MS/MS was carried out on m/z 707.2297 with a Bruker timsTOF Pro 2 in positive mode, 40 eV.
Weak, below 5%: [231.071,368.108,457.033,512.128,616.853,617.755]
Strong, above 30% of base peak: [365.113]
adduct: [2M+Na]+
formula: C18H18N2O5
